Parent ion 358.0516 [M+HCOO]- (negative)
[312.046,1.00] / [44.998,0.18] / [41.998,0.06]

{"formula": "C12H9F6NO2", "fragments": "312.046 C12H8F6NO2-; 44.998 CHO2-; 41.998 CNO-", "neutral_losses": "CH2O2 (formic acid from the adduct) to 312.046", "groups": "carbamate, benzene ring, trifluoromethyl", "smiles": "CC1NC(=O)OC1c1cc(C(F)(F)F)cc(C(F)(F)F)c1", "instrument": "Orbitrap ID-X", "collision_energy": "NCE 15"}
